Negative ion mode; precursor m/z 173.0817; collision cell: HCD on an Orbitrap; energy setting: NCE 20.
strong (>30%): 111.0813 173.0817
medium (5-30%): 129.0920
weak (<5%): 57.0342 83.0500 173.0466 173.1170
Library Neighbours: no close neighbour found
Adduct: [M-H]-
Neutral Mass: 174.0892
Formula: C8H14O4
Rdbe: 2
Class: Fatty Acyls / Fatty acids and conjugates
Np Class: Fatty acids > Fatty Acids and Conjugates > Dicarboxylic acids
Smiles: O=C(O)CCCCCCC(=O)O
Name: Octanedioic acid
Reported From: Stellaria dichotoma, Rhodiola sacra, among others
